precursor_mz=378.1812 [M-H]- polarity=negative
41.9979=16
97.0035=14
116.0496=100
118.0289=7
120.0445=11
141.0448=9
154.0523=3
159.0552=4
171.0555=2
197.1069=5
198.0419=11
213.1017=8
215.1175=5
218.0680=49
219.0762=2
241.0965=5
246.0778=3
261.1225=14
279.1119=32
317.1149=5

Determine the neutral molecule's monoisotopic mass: 379.1896. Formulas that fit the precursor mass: C19H29ClF3NO (-1.3 ppm), C12H23F2N9O3 (-1.9 ppm), C22H25N3O3 (-2.9 ppm), C15H30F4NO3P (-3.9 ppm), C15H25N9OS (-4.7 ppm); 29 CHNOPSFCl formulas within 5 ppm. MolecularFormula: C22H25N3O3. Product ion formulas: 261.1225 C14H17N2O3-, 218.0680 C11H10N2O3-, 120.0445 C7H6NO-, 116.0496 C8H6N-, 41.9979 CNO-. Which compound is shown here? EiM08-08769. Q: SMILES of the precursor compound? COc1ccc(CNC(=O)C(NC(=O)c2cc3ccccc3[nH]2)C(C)C)cc1. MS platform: Orbitrap ID-X. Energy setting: 45% (normalized).
